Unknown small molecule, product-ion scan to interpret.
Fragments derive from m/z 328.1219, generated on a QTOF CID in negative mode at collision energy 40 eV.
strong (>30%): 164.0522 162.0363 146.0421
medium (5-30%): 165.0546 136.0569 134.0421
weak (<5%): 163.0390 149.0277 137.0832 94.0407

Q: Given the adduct [M-H]-, what is the neutral mass? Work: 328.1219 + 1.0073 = 329.1292 Da.
44 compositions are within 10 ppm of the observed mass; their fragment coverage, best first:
C16H16FN5O2 +1.1 ppm, 100%
C11H17ClFN9 +3.7 ppm, 100%
C11H19N7O3S +6.6 ppm, 100%
C9H24N5O4PS +1.6 ppm, 98%
C10H24ClN5O3S +1.0 ppm, 97%
Coverage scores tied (C16H16FN5O2, C11H17ClFN9); formula set to C16H16FN5O2 (+1.1 ppm, RDBE 11).
Formulas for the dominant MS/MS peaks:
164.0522 C9H7FNO-, loss of C7H8N4O
162.0363 C9H5FNO-, loss of C7H10N4O
146.0421 C9H5FN-, loss of C7H10N4O2
136.0569 C8H7FN-, loss of C8H8N4O2
134.0421 C8H5FN-, loss of C8H10N4O2
94.0407 C4H4N3-, loss of C12H11FN2O2
Observed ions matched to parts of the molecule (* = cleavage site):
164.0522 *C1CC(=O)Nc2cc(F)ccc21
162.0363 *C1CC(=O)Nc2cc(F)ccc21
94.0407 *Nc1ncccn1
The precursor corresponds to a C16H16FN5O2 species with structure O=C1CC(C(=O)NCCNc2ncccn2)c2ccc(F)cc2N1.
